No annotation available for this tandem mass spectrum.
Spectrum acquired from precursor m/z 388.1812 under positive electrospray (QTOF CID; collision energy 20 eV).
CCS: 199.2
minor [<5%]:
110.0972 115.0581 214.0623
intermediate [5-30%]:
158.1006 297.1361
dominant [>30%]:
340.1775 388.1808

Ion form [M+H]+; neutral M computed as 388.1812 - 1.0073 = 387.1739.
formula_candidates=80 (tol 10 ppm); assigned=C19H25N5O2S; error=+2.7 ppm; rdbe=10
Subformula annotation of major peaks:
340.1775 C18H22N5O2+, loss of methanethiol (CH4S)
297.1361 C16H17N4O2+, loss of C3H9NS
214.0623 C11H8N3O2+, loss of C8H18N2S
158.1006 C8H16NS+, loss of C11H10N4O2
110.0972 C7H12N+, loss of C12H14N4O2S
Putative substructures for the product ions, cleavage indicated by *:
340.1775 *C1(CNC(=O)c2cc(C(N)=O)n(-c3ccccc3)n2)CCN(C)CC1
214.0623 *C(=O)c1cc(C(N)=O)n(-c2ccccc2)n1
158.1006 *CC1(SC)CCN(C)CC1
110.0972 *CC1(*)CCN(C)CC1
Candidate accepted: CSC1(CNC(=O)c2cc(C(N)=O)n(-c3ccccc3)n2)CCN(C)CC1, C19H25N5O2S.
